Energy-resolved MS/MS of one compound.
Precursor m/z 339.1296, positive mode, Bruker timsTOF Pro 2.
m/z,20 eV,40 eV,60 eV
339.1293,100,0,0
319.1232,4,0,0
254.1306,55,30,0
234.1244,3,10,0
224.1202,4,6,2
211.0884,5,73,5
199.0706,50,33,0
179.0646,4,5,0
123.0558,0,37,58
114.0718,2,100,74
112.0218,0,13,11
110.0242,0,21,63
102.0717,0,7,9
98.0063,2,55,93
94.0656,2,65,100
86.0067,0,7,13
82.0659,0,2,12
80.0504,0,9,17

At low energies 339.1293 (C15H20FN4O2S+) dominates the spectrum; 94.0656 (C6H8N+) does so at high energies.
{"adduct": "[M+H]+", "fragments": "254.1306 C12H17FN3O2+; 211.0884 C10H12FN2O2+; 199.0706 C9H12FN2S+; 123.0558 C6H7N2O+; 114.0718 C6H9FN+; 112.0218 C5H6NS+; 110.0242 C5H4NO2+; 98.0063 C4H4NS+", "formula": "C15H19FN4O2S", "smiles": "Cc1cc(C(=O)N(C)CC2CC(F)CN2Cc2nccs2)no1"}
